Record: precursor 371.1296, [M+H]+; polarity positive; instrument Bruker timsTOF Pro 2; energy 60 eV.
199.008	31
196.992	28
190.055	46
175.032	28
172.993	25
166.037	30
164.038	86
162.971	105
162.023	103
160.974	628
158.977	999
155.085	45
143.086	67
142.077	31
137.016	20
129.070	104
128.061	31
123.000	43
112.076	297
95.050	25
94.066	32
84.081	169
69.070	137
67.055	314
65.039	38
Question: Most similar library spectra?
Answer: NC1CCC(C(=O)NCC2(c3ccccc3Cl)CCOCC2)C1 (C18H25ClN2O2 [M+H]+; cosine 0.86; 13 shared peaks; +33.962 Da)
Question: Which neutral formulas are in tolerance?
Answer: C18H24Cl2N2O2 (+2.3 ppm), C10H19FN6O8 (-6.8 ppm), C23H24Cl2 (-8.6 ppm); 120 CHNOPSFCl formulas within 10 ppm
Question: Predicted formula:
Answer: C18H24Cl2N2O2
Question: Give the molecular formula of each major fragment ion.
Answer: 158.977 C7H5Cl2+, 112.076 C6H10NO+, 84.081 C5H10N+, 69.070 C5H9+, 67.055 C5H7+
Question: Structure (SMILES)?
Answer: C(NC(=O)C1CCC(N)C1)C1(c2ccc(Cl)cc2Cl)CCOCC1
Question: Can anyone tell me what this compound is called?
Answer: 3-amino-N-{[4-(2,4-dichlorophenyl)oxan-4-yl]methyl}cyclopentane-1-carboxamide
